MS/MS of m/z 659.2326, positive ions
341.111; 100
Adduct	[2M+Na]+
Formula	C16H18N2O5
Precursor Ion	C32H36N4NaO10+
Instrument	Bruker timsTOF Pro 2
Collision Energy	20 eV
Ccs	243.8
